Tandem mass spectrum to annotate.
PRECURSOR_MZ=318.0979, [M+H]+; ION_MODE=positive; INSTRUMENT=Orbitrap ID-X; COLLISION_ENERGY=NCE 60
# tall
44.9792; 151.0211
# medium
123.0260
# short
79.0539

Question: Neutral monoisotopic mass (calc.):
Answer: 317.0908
Question: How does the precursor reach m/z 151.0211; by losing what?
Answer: C9H13NS
Question: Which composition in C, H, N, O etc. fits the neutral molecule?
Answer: C17H19NOS2
Question: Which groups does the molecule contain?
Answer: amide, thioether, benzene ring, piperidine, thiophene
Question: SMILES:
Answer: CSc1ccccc1C(=O)N1CCC(c2cccs2)CC1
